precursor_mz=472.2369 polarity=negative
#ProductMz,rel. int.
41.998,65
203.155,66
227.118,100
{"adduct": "[M+Cl]-", "formula": "C26H35N3O3", "fragments": "227.118 C14H15N2O-; 203.155 C13H19N2-; 41.998 CNO-", "groups": "carboxylic acid, aniline nitrogen, urea, benzene ring", "smiles": "Cc1ccc(NC(=O)Nc2cc(C3CC3C(=O)O)ccc2N(CC(C)C)CC(C)C)cc1", "name": "IDO-IN-4", "instrument": "Orbitrap ID-X", "collision_energy": "NCE 60"}
